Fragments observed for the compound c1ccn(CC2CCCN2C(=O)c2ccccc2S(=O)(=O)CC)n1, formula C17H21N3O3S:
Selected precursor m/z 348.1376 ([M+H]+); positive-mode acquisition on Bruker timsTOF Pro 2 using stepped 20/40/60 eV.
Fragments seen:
84.0816 / 5% [C5H10N+]
97.0113 / 2% [C5H5S+]
104.0264 / 6%
105.0341 / 7% [C7H5O+]
141.0012 / 2% [C6H5O2S+]
168.9962 / 66% [C7H5O3S+]
186.0921 / 4% [C12H12NO+]
197.0277 / 23% [C9H9O3S+]
280.1012 / 100% [C14H18NO3S+]
348.1378 / 44% [C17H22N3O3S+]
